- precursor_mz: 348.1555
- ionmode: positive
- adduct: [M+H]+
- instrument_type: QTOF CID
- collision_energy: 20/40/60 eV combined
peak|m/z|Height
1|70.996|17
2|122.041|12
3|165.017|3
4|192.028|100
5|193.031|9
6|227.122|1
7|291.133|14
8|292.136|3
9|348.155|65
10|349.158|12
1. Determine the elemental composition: C18H22FN3OS
2. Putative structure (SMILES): c1(CNC2C(=O)NCC2(CC)CC)csc(-c2ccc(F)cc2)n1
